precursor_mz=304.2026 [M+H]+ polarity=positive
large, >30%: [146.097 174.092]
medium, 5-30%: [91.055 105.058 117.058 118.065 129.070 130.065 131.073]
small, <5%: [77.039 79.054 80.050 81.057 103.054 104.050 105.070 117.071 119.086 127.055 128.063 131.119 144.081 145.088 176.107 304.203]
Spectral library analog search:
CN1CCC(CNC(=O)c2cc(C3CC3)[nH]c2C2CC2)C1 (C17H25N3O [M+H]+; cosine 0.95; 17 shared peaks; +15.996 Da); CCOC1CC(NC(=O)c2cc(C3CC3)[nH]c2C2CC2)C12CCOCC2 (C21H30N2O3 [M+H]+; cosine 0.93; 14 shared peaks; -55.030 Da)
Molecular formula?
C17H25N3O2
Tentative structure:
CN(C)C1CN(C(=O)c2cc(C3CC3)[nH]c2C2CC2)CC1O
Which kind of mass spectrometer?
Bruker timsTOF Pro 2
CE:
stepped 20/40/60 eV
Collision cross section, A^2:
177.8
